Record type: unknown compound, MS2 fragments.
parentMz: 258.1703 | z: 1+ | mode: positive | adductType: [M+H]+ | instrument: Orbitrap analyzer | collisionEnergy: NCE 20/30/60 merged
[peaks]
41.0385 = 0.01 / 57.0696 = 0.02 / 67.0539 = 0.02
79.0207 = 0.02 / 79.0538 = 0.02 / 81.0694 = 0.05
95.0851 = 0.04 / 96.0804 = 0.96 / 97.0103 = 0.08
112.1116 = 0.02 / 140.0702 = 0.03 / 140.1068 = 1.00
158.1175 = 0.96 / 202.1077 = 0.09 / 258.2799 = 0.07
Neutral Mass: 257.1627
Precursor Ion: C13H24NO4+
Neutral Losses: C4H8 (butene) to 202.1077, C5H8O2 (C5H8O2 (Boc group as isobutene + CO2)) to 158.1175
Diagnostic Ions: 57.0696 = butyl cation
Formula: C13H23NO4
Rdbe: 3
Groups: carboxylic acid; carbamate; piperidine
Smiles: CC(C)(C)OC(=O)N1CCCC(CCC(=O)O)C1
